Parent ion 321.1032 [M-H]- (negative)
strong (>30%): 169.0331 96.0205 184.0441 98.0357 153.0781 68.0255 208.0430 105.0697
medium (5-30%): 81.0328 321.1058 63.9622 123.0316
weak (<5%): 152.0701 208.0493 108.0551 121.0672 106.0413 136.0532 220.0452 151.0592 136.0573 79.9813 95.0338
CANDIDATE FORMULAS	C14H18N4O3S (+1.6 ppm), C9H13F3N8O2 (-2.7 ppm), C11H22ClF3N2OS (+3.5 ppm), C9H19ClN8OS (+4.3 ppm), C10H20F2O9 (+9.1 ppm); 62 CHNOPSFCl formulas within 10 ppm
FORMULA	C14H18N4O3S
FRAGMENTS	208.0430 C10H10NO2S-; 184.0441 C8H10NO2S-; 169.0331 C8H9O2S-; 153.0781 C6H9N4O-; 105.0697 C8H9-; 98.0357 C3H4N3O-; 96.0205 C3H2N3O-; 68.0255 C2H2N3-
SMILES	Cc1ccc(S(=O)(=O)NC2CCOC2c2ncn[nH]2)c(C)c1
INSTRUMENT	Bruker timsTOF Pro 2
COLLISION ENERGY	40 eV
CCS	170.9
